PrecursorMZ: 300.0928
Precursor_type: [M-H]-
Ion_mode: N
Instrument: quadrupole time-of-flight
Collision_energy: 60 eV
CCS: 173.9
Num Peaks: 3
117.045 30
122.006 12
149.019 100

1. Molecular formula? C14H15N5OS
2. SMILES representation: O=C(NCCCn1ccnc1)Nc1nc2ccccc2s1
